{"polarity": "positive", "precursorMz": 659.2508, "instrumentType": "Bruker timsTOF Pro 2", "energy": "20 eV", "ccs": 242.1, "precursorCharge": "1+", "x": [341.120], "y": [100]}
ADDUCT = [2M+Na]+
FORMULA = C13H17F3N4O2
RDBE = 6
